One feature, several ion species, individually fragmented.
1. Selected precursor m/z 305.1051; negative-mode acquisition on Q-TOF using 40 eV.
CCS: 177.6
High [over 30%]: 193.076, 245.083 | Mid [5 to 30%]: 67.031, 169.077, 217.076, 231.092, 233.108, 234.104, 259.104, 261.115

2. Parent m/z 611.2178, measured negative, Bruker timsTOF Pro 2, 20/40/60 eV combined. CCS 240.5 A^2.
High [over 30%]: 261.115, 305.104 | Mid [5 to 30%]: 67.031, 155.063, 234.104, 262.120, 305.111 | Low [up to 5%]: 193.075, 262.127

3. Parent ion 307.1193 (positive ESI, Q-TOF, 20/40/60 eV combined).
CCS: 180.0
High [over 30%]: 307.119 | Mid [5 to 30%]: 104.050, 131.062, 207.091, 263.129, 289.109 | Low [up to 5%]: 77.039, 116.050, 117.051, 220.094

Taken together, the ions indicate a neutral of 306.1124 from 305.1051 as [M-H]-, 306.1125 from 611.2178 as [2M-H]-, 306.1120 from 307.1193 as [M+H]+.
1. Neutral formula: C17H14N4O2
2. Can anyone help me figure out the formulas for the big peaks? from the [2M-H]- precursor, 305.104 C17H13N4O2-, 261.115 C16H13N4-, 155.063 C10H7N2-, 67.031 C3H3N2-
3. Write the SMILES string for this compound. Cn1nccc1C=Cc1nc(-c2ccccc2)ncc1C(=O)O
